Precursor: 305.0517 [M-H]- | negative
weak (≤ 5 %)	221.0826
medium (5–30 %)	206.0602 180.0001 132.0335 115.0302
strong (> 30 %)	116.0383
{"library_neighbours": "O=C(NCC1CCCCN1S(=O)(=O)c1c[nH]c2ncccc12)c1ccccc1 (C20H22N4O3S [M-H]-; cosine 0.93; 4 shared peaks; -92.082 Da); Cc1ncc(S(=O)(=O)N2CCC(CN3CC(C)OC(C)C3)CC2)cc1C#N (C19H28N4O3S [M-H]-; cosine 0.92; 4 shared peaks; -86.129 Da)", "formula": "C13H11FN4O2S", "groups": "sulfonamide, pyridine, aryl fluoride", "smiles": "c1cnc2[nH]cc(S(=O)(=O)N(C)c3ncccc3F)c2c1", "instrument": "Bruker timsTOF Pro 2", "collision_energy": "40 eV", "ccs": "160.8"}
